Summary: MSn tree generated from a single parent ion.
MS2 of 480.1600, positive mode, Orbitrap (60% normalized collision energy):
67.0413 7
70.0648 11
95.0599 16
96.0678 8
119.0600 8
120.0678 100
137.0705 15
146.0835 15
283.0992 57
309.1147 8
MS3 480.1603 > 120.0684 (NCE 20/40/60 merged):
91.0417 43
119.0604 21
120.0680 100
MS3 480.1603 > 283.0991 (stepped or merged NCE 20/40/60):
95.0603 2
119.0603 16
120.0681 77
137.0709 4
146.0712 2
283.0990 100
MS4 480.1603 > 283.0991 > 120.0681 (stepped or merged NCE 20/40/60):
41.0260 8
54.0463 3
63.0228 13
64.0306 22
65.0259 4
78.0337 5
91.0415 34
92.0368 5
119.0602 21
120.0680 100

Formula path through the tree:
C25H24ClFN5O2+ -(C10H12ClNO)-> C15H12FN4O+ -(C8H4FN2O)-> C7H8N2+
Which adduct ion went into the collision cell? [M+H]+
Formula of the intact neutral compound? C25H23ClFN5O2
Proposed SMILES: Fc1cccc(-c2noc(-c3ccc(N4CCN(CCOc5ccc(Cl)cc5)CC4)nc3)n2)c1
